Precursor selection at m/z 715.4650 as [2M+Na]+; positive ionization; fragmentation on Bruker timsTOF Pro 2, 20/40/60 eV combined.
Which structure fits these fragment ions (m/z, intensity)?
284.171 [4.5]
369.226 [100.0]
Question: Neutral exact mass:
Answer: 346.2369
Question: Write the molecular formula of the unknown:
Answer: C19H30N4O2
Question: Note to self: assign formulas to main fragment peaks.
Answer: 369.226 C19H30N4NaO2+
